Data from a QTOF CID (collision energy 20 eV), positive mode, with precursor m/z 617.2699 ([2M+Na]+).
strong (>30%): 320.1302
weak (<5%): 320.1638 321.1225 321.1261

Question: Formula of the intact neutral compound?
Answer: C15H23NO3S
Question: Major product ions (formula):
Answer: 320.1302 C15H23NNaO3S+
